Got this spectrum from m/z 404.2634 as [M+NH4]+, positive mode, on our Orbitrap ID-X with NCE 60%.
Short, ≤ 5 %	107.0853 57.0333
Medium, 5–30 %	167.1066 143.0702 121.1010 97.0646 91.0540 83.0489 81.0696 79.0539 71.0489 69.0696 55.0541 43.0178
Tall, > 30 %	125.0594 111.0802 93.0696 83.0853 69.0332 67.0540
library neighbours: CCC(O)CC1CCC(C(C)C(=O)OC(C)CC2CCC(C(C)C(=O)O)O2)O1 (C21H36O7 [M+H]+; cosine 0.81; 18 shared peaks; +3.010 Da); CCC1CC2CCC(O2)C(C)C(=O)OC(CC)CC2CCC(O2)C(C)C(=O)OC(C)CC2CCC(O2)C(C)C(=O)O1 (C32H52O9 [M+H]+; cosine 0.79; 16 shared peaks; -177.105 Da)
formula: C20H34O7
fragments: 125.0594 C7H9O2+; 111.0802 C7H11O+; 93.0696 C7H9+; 69.0332 C4H5O+; 67.0540 C5H7+
class: Carboxylic acids and derivatives / Dicarboxylic acids and derivatives
smiles: CC(O)CC1CCC(C(C)C(=O)OC(C)CC2CCC(C(C)C(=O)O)O2)O1
